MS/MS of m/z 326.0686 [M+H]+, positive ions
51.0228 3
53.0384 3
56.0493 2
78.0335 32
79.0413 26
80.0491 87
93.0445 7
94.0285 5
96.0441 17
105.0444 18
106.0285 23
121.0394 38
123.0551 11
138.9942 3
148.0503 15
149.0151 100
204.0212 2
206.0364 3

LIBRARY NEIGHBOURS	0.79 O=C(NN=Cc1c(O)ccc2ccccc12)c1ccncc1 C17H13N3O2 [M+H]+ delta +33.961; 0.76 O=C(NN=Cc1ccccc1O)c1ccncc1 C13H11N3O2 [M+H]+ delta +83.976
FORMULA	C17H12ClN3O2
FRAGMENTS	149.0151 C9H6Cl+, 121.0394 C6H5N2O+, 106.0285 C6H4NO+, 105.0444 C6H5N2+, 96.0441 C5H6NO+, 80.0491 C5H6N+, 79.0413 C5H5N+, 78.0335 C5H4N+
SMILES	O=C(NN=Cc1ccc(-c2ccc(Cl)cc2)o1)c1cccnc1
INSTRUMENT	Orbitrap ID-X
COLLISION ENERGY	60% (normalized)
